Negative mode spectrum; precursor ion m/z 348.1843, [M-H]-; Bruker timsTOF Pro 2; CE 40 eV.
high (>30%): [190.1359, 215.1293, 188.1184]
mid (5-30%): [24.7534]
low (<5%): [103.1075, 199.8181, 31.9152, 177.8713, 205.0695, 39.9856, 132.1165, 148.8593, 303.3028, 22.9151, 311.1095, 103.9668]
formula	C20H23N5O
smiles	CC(C)c1n[nH]c(C2CN(C(=O)c3ccc(C#N)cc3)CC2C2CC2)n1
